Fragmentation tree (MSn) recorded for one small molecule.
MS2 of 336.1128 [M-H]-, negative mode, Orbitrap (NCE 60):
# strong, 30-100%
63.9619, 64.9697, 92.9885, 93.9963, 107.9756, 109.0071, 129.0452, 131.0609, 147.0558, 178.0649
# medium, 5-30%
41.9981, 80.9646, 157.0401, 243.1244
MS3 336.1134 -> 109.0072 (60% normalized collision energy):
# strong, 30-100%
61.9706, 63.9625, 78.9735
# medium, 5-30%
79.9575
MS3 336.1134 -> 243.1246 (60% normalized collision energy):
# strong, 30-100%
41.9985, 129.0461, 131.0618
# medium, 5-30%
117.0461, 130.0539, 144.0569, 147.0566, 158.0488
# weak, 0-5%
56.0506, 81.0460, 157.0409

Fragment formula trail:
C14H18N5O3S- -(C13H13N3O)-> CH5N2O2S-
C14H18N5O3S- -(CH3NO2S)-> C13H15N4O-
formula: C14H19N5O3S
smiles: CNS(=O)(=O)N1CCN(C(=O)Cc2c[nH]c3ncccc23)CC1
